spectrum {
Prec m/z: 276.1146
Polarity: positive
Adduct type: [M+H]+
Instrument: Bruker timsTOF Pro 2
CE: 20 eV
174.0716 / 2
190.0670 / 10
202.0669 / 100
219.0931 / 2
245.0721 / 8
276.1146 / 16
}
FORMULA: C14H14FN3O2
SMILES: CNC(=O)NCc1cccnc1Oc1cccc(F)c1
